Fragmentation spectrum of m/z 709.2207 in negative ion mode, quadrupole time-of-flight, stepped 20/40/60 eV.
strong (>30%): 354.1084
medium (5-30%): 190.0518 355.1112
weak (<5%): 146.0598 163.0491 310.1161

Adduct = [2M-H]-
Formula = C16H16F3N3O3
Precursor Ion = C32H31F6N6O6-
Smiles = c1cc(CCC(=O)O)ccc1NC(=O)c1cnn(CC)c1C(F)(F)F
